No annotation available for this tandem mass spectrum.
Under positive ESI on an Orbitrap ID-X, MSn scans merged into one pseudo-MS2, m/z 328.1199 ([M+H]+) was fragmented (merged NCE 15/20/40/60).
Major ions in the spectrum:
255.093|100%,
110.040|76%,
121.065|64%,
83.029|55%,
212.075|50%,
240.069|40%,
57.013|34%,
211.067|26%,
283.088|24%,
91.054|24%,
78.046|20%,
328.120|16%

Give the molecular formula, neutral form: C16H14FN5O2. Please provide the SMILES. COc1cccc(CNC(=O)c2nnn(-c3ccc(F)cc3)n2)c1.
